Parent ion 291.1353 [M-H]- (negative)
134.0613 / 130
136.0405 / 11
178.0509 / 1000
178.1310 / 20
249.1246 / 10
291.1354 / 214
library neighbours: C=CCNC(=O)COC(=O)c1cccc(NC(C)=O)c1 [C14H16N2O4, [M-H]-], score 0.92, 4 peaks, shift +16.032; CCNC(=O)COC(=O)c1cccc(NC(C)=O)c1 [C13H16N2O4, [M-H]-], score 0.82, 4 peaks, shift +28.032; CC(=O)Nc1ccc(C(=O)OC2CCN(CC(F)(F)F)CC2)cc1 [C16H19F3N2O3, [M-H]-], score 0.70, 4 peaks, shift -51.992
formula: C15H20N2O4
precursor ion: C15H19N2O4-
fragments: 178.0509 C9H8NO3-; 134.0613 C8H8NO-
smiles: CC(=O)Nc1cccc(C(=O)OCC(=O)NC(C)(C)C)c1
instrument: Bruker timsTOF Pro 2
collision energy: 20 eV
ccs: 170.2
